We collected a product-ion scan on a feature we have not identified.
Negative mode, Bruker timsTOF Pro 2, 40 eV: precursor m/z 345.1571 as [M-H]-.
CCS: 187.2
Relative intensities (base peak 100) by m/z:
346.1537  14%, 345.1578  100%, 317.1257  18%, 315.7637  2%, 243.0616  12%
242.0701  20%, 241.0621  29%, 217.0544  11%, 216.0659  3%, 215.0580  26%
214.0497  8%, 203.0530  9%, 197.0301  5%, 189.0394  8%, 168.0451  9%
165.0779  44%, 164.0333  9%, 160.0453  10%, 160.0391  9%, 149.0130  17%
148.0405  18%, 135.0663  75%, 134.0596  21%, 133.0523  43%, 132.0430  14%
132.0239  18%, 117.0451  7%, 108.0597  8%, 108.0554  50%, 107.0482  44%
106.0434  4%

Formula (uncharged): C17H22N4O4
Elucidated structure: COc1cc(CN2CC(OC)C(c3c[nH]nn3)C2)cc2c1OCCO2
Compound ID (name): 4-[(3S,4S)-4-methoxy-1-[(8-methoxy-2,3-dihydro-1,4-benzodioxin-6-yl)methyl]pyrrolidin-3-yl]-1H-1,2,3-triazole
